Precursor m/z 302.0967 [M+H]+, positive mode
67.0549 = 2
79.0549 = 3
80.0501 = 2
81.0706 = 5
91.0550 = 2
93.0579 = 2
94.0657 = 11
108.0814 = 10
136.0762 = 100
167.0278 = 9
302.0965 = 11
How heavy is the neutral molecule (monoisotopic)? 301.0885
Empirical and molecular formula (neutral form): C15H15N3O2S
Identify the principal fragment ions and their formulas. 136.0762 C8H10NO+, 108.0814 C7H10N+, 94.0657 C6H8N+
Report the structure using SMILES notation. Cc1csc2c(=O)n(Cc3nc4c(o3)CCCC4)cnc12
Instrument: Bruker timsTOF Pro 2
Which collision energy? 20/40/60 eV combined
Collision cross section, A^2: 171.2
